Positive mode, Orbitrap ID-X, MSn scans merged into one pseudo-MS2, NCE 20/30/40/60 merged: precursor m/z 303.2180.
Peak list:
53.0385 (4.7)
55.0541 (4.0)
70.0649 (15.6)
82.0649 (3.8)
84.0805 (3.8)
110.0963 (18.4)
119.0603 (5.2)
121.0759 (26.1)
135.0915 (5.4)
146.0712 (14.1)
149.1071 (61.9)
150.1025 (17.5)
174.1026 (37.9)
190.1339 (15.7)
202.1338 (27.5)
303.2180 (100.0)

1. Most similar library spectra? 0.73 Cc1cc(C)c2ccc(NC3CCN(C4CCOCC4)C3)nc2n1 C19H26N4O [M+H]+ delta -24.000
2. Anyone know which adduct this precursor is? [M+H]+
3. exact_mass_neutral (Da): 302.2107
4. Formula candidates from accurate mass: C17H26N4O (+0.2 ppm), C17H34S2 (+1.8 ppm), C14H27FN4O2 (-3.6 ppm), C12H26F4N4 (+4.5 ppm), C16H30O5 (+4.6 ppm)
5. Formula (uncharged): C17H26N4O
6. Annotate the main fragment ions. 202.1338 C12H16N3+, 174.1026 C10H12N3+, 149.1071 C9H13N2+, 121.0759 C7H9N2+, 110.0963 C7H12N+
7. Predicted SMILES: c1nc2c(c(NC3CCN(C4CCOCC4)C3)n1)CCCC2
8. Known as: N-[1-(oxan-4-yl)pyrrolidin-3-yl]-5,6,7,8-tetrahydroquinazolin-4-amine
